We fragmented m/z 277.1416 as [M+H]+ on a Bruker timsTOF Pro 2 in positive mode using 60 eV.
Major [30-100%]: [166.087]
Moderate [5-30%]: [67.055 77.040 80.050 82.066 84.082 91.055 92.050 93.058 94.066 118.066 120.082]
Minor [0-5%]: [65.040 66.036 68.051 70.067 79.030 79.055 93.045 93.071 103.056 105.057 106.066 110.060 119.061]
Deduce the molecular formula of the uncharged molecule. C12H16N6O2. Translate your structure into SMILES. CCOC(=O)C1CCCN(c2ccc3nnnn3n2)C1.
